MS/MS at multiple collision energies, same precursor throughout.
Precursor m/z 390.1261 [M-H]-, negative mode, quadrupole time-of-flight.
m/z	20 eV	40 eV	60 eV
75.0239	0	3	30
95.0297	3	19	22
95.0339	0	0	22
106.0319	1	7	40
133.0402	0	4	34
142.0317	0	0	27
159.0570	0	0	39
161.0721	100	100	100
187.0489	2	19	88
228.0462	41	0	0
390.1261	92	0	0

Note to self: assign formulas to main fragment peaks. 228.0462 C13H7FNO2-; 161.0721 C9H9N2O-; 133.0402 C7H5N2O-; 95.0297 C6H4F-; 75.0239 C6H3-
Formula: C22H18FN3O3
Proper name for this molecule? 2-[(2-fluorophenyl)methoxy]-N-(2-oxo-1,2,3,4-tetrahydroquinolin-6-yl)pyridine-3-carboxamide
Candidate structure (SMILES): O=C1CCc2cc(NC(=O)c3cccnc3OCc3ccccc3F)ccc2N1
